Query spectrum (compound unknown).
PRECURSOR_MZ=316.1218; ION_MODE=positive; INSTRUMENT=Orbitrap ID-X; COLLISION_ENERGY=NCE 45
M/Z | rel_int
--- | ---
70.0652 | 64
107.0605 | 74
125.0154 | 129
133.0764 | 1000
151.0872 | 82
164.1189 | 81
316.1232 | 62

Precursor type [M+H]+; M(neutral) = 316.1218 - 1.0073 = 315.1145 Da.
Elemental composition C17H18ClN3O (+2.2 ppm, RDBE 10), picked from 21 formulas within 5 ppm.
Breaking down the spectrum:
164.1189 C9H14N3+, loss of C8H5ClO
133.0764 C8H9N2+, loss of C9H10ClNO
125.0154 C7H6Cl+, loss of C10H13N3O; chlorobenzyl
107.0605 C6H7N2+, loss of C11H12ClNO
70.0652 C4H8N+, loss of C13H11ClN2O
Putative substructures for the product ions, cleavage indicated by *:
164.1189 *N(C)C1CN(c2ccccn2)C1
133.0764 *C1CN(c2ccccn2)C1
125.0154 *Cc1ccccc1Cl
These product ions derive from n1ccccc1N1CC(N(C)C(=O)Cc2ccccc2Cl)C1, molecular formula C17H18ClN3O.
